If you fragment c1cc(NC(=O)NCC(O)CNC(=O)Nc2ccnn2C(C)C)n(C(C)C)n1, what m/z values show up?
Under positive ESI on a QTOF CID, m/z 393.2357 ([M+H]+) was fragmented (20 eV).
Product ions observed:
91.0868	100	C3H11N2O+
152.0823	100	C7H10N3O+
242.1619	47	C10H20N5O2+
110.0352	9	C4H4N3O+
74.0603	4	C3H8NO+
Collision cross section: 200.7
